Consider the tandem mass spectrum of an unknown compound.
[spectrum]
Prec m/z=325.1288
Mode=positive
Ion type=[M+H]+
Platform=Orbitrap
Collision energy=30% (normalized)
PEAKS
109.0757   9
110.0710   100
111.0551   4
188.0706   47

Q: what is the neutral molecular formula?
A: C17H16N4O3
Q: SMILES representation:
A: Cc1ccc2c(c1)C(=O)N(C(C)C(=O)Nc1ccnc(C)n1)C2=O
